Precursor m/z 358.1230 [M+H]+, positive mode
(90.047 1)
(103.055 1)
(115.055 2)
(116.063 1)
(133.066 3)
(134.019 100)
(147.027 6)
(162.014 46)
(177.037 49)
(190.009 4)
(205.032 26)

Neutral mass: 357.1147. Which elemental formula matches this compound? C18H19N3O3S. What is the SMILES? COc1ccc2sc(C(=O)N3CCCCC3c3ncon3)c(C)c2c1. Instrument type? Bruker timsTOF Pro 2. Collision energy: 60 eV. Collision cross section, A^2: 182.7.
